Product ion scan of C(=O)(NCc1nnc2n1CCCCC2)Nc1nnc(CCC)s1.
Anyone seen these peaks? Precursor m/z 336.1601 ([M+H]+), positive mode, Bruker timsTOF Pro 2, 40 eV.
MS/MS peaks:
mz,intensity,formula
96.0562,3,C4H6N3+
138.1035,3,C7H12N3+
144.0597,2,C5H10N3S+
150.1035,67,C8H12N3+
167.1302,6,C8H15N4+
170.0392,2,C6H8N3OS+
193.1093,100,C9H13N4O+
